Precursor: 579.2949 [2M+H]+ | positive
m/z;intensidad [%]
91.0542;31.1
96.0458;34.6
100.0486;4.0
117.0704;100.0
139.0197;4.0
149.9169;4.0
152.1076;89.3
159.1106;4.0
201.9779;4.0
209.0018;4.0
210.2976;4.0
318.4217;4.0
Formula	C15H19N3O3
Diagnostic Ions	91.0542 = benzyl/tropylium
Smiles	Cc1cc(CNC(=O)NC(CO)Cc2ccccc2)on1
Instrument	Bruker timsTOF Pro 2
Collision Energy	60 eV
Ccs	222.0
